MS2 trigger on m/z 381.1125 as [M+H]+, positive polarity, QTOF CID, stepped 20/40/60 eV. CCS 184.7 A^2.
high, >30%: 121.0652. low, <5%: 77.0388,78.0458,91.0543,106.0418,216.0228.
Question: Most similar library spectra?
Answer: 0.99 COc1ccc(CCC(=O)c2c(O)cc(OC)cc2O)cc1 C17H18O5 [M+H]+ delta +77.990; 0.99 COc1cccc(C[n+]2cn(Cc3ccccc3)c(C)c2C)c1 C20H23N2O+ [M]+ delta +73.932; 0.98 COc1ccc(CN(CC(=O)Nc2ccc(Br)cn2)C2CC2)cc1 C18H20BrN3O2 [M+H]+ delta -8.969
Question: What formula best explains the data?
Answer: C18H16N6O2S
Question: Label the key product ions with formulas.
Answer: 121.0652 C8H9O+; 91.0543 C7H7+; 77.0388 C6H5+
Question: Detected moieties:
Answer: amide, methoxy, thioether, benzene ring, pyrimidine
Question: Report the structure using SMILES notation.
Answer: COc1ccc(CNC(=O)CSc2nc3ccccc3c3nnnn23)cc1
